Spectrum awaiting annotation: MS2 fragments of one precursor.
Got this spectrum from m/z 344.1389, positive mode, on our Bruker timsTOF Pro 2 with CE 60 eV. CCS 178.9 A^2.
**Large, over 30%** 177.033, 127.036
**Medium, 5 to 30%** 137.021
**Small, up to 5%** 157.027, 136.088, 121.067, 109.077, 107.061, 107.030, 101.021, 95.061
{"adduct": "[M+H]+", "neutral_mass": "343.1308", "formula": "C16H17F4N3O", "rdbe": "8", "groups": "tertiary amine; benzene ring; morpholine; pyrazole; trifluoromethyl; aryl fluoride", "smiles": "Cn1cc(C2CN(Cc3cc(C(F)(F)F)ccc3F)CCO2)cn1", "name": "4-{[2-fluoro-5-(trifluoromethyl)phenyl]methyl}-2-(1-methyl-1H-pyrazol-4-yl)morpholine"}
